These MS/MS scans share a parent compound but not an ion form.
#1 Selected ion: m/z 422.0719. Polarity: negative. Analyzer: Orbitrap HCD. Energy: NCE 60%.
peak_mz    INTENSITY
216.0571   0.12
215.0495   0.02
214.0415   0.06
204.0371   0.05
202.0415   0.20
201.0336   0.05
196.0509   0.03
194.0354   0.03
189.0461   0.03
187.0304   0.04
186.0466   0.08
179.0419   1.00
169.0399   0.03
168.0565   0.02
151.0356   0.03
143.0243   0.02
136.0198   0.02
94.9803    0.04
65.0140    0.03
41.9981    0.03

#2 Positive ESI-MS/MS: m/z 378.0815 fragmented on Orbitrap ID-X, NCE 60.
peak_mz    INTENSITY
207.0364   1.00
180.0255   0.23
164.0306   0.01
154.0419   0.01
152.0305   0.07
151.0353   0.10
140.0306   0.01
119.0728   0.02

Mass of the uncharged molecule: 377.0737 from 422.0719 as [M+HCOO]-, 377.0742 from 378.0815 as [M+H]+.
{"formula": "C18H14ClF2N3O2", "fragments": "from the [M+HCOO]- precursor, 196.0509 C11H6N3O-, 194.0354 C11H4N3O-, 186.0466 C10H5FN3-, 179.0419 C9H5F2N2-, 65.0140 C3HN2-", "smiles": "O=C(NCC(O)c1cccc(Cl)c1)c1cn[nH]c1-c1c(F)cccc1F"}
